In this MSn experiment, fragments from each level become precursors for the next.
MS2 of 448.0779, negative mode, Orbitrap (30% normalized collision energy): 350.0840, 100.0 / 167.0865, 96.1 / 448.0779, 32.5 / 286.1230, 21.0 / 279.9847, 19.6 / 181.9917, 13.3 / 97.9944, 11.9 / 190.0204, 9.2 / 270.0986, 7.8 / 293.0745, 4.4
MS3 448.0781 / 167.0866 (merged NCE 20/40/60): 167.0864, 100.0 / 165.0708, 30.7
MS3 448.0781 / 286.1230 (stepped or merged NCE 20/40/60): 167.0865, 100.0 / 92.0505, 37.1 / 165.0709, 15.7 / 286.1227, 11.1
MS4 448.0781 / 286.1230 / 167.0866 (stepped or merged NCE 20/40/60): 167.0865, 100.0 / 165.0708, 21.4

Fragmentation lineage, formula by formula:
C23H18N3O3S2-, minus C10H7N3O3S2 gives C13H11-
C23H18N3O3S2-, minus C3H2N2O2S2 gives C20H16NO-, minus C7H5NO gives C13H11-
Precursor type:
[M-H]-
State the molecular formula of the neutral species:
C23H19N3O3S2
Top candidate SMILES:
O=C(Nc1ccc(S(=O)(=O)Nc2nccs2)cc1)C(c1ccccc1)c1ccccc1
